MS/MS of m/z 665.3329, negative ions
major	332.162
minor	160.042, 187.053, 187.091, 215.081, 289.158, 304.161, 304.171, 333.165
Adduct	[2M-H]-
Formula	C17H23N3O4
Groups	amide, lactam, benzene ring
Smiles	CC1Oc2c(cccc2C(=O)N(C)CC(=O)NC(C)(C)C)NC1=O
Instrument	Bruker timsTOF Pro 2
Collision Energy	stepped 20/40/60 eV
Ccs	257.2
